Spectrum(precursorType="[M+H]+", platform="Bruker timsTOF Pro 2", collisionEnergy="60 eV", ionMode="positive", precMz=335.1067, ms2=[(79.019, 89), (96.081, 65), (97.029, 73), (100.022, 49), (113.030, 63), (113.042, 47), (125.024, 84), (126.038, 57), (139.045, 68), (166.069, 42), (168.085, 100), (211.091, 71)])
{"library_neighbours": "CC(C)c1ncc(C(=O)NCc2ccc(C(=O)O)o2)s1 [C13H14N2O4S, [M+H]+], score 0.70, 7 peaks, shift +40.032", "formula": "C16H18N2O4S", "fragments": "211.091 C10H15N2OS+, 168.085 C9H14NS+, 139.045 C7H9NS+, 126.038 C6H8NS+, 125.024 C6H5O3+, 113.030 C5H7NS+, 97.029 C5H5O2+, 79.019 C5H3O+", "smiles": "Cc1nc(C2CCCC2)sc1C(=O)NCc1ccc(C(=O)O)o1"}
